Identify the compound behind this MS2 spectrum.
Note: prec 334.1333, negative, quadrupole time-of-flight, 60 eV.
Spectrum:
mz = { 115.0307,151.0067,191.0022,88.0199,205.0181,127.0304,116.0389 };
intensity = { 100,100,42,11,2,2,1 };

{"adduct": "[M-H]-", "formula": "C17H22ClN3O2", "smiles": "N#Cc1ccc(NC(=O)CCN2CCCCC2CCO)cc1Cl"}
